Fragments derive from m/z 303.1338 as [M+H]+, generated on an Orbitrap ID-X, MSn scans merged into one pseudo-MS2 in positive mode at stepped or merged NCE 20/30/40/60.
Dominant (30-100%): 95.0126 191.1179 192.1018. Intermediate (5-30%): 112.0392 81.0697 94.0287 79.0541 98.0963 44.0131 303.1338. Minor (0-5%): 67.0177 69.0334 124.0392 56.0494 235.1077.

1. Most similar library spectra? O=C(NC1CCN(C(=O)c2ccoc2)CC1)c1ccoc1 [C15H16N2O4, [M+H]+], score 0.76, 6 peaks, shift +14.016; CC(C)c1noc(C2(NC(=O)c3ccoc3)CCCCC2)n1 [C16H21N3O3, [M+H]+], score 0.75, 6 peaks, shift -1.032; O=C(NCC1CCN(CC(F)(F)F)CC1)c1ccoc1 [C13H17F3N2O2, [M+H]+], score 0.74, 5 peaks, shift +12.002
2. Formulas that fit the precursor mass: C16H18N2O4 (-0.4 ppm), C8H20ClFN6O3 (-1.4 ppm), C8H22N4O6S (+1.7 ppm), C16H24ClFS (-2.0 ppm), C17H19FN2S (+4.1 ppm); 19 CHNOPSFCl formulas within 5 ppm
3. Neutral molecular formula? C16H18N2O4
4. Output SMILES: O=C(NC1CCCCC1NC(=O)c1ccco1)c1ccco1
5. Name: N-[2-(2-furoylamino)cyclohexyl]-2-furamide
